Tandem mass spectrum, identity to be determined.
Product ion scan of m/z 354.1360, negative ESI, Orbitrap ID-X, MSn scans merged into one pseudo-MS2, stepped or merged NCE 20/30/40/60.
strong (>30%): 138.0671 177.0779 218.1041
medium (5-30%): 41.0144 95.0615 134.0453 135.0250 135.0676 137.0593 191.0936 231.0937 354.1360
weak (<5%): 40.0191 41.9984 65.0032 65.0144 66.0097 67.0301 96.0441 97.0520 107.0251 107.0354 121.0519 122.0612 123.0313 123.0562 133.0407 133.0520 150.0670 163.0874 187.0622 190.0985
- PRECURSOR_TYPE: [M-H]-
- Suggest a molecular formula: C18H18FN5O2
- Can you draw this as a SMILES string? Cc1cc(NC(=O)Cc2ccc(F)cc2)n(-c2nc(=O)c(C)c(C)[nH]2)n1
